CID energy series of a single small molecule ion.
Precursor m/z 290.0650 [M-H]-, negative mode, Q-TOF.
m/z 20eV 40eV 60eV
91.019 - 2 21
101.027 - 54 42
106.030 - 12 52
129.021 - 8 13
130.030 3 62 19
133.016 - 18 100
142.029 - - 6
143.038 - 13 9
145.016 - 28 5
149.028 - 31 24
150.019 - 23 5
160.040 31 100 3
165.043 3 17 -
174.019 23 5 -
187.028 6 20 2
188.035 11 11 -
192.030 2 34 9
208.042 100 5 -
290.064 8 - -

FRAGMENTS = 208.042 C10H7FNO3-; 192.030 C9H6NO4-; 188.035 C10H6NO3-; 187.028 C10H5NO3-; 174.019 C9H4NO3-; 165.043 C8H7NO3-; 160.040 C9H6NO2-; 145.016 C8H3NO2-
FORMULA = C12H12F3NO4
SMILES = COC(=O)c1ccc(NC(C)=O)c(OCC(F)(F)F)c1
